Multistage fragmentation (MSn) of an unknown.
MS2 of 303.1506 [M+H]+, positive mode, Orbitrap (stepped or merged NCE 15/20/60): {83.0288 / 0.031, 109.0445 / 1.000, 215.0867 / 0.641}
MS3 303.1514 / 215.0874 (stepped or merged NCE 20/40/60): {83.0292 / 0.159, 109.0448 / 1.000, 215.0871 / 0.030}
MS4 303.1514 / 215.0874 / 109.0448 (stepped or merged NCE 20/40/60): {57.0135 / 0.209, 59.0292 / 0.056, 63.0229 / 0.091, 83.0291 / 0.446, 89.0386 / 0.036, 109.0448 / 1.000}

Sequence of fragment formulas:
C17H20FN2O2+, minus C3H8N2O gives C14H12FO+, minus C7H6O gives C7H6F+
Formula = C17H19FN2O2
Class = Amino acids, peptides, and analogues
Smiles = CC(NCc1ccc(OCc2cccc(F)c2)cc1)C(N)=O
Name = Safinamide
